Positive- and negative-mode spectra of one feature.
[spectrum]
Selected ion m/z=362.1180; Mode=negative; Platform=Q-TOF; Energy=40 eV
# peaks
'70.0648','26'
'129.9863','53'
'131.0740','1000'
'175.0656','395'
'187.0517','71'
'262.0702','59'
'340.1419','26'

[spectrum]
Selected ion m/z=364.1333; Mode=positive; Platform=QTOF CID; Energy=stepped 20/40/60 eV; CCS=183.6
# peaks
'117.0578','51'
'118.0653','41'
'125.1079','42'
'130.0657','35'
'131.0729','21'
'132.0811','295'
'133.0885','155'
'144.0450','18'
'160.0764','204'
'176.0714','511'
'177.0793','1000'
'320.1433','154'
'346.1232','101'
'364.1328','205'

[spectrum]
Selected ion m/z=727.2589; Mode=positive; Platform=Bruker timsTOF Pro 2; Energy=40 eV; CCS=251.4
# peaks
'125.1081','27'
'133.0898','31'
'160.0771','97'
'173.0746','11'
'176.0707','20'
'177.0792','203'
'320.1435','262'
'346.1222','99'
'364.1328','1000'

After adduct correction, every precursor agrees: 363.1253 from 362.1180 as [M-H]-; 363.1260 from 364.1333 as [M+H]+; 363.1258 from 727.2589 as [2M+H]+.
- Formula: C17H21N3O4S
- Assign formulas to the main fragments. from the [2M+H]+ precursor, 364.1328 C17H22N3O4S+, 346.1222 C17H20N3O3S+, 160.0771 C10H10NO+, 133.0898 C9H11N+
- Putative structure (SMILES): CC(C)Cn1cnc(S(=O)(=O)N2CCCc3cc(C(=O)O)ccc32)c1
- Any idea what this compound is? 1-{[1-(2-methylpropyl)-1H-imidazol-4-yl]sulfonyl}-1,2,3,4-tetrahydroquinoline-6-carboxylic acid
